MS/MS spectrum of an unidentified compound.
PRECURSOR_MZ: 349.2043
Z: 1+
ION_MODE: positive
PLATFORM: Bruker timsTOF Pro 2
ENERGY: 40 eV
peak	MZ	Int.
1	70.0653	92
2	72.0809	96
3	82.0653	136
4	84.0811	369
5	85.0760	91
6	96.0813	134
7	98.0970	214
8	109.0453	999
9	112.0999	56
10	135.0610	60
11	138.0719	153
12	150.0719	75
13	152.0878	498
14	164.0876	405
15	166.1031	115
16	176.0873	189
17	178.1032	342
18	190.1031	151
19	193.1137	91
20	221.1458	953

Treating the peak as [M+H]+ leaves a neutral of 349.2043 - 1.0073 = 348.1970 Da.
Of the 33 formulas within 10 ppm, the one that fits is C18H25FN4O2 (+2.5 ppm, RDBE 8).
The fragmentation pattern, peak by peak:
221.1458 C13H18FN2+, loss of C5H8N2O2
164.0876 C10H11FN+, loss of C8H15N3O2
152.0878 C9H11FN+, loss of C9H15N3O2
109.0453 C7H6F+, loss of C11H20N4O2; fluorobenzyl
84.0811 C5H10N+, loss of C13H16FN3O2
The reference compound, COC(C)c1noc(CN2CCCN(Cc3cccc(F)c3)CC2)n1, has the formula C18H25FN4O2.
